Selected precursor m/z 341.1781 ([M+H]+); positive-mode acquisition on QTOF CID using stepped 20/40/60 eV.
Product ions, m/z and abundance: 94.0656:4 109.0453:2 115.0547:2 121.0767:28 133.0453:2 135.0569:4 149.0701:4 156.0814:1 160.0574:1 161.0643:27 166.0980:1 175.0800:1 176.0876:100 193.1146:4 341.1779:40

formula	C19H21FN4O
groups	amide; benzene ring; indole; pyrazole; aryl fluoride
smiles	Cn1cc(CCNC(=O)C2CCc3cn[nH]c3C2)c2ccc(F)cc21
